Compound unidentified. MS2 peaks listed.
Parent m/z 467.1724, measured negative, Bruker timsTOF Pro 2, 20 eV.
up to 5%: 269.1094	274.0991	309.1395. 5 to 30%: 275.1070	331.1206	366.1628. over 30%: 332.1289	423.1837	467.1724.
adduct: [M-H]-
formula: C27H24N4O4
smiles: c1(=O)n(C)cc(C=C2CN(Cc3ccccc3)Cc3c2nc2ccccc2c3C(=O)O)c(=O)n1C
